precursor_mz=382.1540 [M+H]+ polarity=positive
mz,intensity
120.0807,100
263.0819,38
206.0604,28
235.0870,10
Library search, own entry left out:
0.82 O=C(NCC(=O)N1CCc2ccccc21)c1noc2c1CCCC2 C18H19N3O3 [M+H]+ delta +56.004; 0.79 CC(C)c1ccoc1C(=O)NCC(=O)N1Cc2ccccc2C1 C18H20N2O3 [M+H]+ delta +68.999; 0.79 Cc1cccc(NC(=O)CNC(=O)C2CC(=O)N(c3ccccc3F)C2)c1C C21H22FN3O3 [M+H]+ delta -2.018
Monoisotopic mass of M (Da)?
381.1477
Provide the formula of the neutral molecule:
C24H19N3O2
Report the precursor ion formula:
C24H20N3O2+
DBE:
17
Functional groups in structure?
amide; nitrile; benzene ring
Elucidated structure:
N#Cc1ccccc1-c1ccccc1C(=O)NCC(=O)N1CCc2ccccc21
Name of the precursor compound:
2'-cyano-N-[2-(2,3-dihydro-1H-indol-1-yl)-2-oxoethyl]-[1,1'-biphenyl]-2-carboxamide
Instrument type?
Orbitrap ID-X
Energy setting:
15% (normalized)
